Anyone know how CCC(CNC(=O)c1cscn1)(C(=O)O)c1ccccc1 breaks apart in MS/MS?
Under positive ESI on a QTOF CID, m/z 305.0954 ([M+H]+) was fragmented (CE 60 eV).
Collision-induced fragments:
131.0865 47 C10H11+, 116.0624 61 C9H8+, 115.0526 33, 112.9822 21, 111.9858 1000 C4H2NOS+, 91.0546 374 C7H7+, 83.9902 176 C3H2NS+
